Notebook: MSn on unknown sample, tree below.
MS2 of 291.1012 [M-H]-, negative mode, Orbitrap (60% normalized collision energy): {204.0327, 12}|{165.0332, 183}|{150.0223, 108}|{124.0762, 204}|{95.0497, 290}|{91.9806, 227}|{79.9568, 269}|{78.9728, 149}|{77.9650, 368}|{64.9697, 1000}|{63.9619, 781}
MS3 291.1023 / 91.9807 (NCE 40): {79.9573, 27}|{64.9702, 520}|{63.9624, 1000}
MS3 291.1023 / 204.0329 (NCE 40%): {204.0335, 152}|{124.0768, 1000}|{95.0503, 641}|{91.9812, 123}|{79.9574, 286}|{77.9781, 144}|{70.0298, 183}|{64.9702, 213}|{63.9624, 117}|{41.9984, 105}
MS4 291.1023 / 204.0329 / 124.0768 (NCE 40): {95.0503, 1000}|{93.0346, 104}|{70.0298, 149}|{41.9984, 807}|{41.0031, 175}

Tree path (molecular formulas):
C11H19N2O5S-, minus C10H17NO3 gives CH2NO2S-
C11H19N2O5S-, minus C4H9NO gives C7H10NO4S-, minus O3S gives C7H10NO-
- Identify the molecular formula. C11H20N2O5S
- Can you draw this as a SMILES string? O=C(O)CCC1CCN(S(=O)(=O)N2CCOCC2)C1
